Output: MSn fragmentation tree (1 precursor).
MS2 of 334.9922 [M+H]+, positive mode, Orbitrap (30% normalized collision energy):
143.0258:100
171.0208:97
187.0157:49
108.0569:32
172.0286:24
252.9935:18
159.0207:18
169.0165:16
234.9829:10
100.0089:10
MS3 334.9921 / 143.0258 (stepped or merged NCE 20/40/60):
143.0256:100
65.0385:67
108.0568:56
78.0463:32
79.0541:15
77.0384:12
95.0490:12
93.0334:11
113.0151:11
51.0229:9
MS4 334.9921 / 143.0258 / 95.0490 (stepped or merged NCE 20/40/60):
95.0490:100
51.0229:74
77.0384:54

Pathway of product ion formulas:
C11H12ClN2O4S2+, minus C4H4N2O3S2 gives C7H8ClO+, minus CHCl gives C6H7O+
What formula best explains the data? C11H11ClN2O4S2. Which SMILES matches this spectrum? COc1cc(S(=O)(=O)Nc2nccs2)c(OC)cc1Cl.
